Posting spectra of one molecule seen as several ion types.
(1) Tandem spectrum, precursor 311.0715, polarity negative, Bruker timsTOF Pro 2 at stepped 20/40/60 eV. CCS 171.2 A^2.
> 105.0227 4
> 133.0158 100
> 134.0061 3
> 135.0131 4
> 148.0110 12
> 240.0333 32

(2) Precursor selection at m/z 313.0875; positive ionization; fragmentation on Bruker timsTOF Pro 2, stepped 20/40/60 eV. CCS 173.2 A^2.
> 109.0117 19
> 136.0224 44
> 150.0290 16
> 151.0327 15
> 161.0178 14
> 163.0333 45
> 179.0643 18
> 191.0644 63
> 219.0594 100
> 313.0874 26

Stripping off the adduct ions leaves 312.0788 from 311.0715 as [M-H]-; 312.0802 from 313.0875 as [M+H]+.
Elemental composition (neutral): C14H12N6OS. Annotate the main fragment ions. from the [M+H]+ precursor, 219.0594 C11H11N2OS+; 191.0644 C10H11N2S+; 179.0643 C9H11N2S+; 163.0333 C8H7N2S+; 136.0224 C7H6NS+. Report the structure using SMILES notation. CCN(C(=O)Cn1cnc(C#N)n1)c1nc2ccccc2s1.
